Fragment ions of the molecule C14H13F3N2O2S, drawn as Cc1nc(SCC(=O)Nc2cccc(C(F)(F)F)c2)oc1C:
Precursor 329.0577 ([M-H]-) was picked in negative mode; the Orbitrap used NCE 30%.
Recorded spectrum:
96.0448:3[C5H6NO-] 111.0557:19 112.0398:2 128.0168:53[C5H6NOS-] 160.0372:3[C7H5F3N-] 176.9981:3 185.0323:15 216.9930:3 255.0741:100 329.0568:2[C14H12F3N2O2S-]
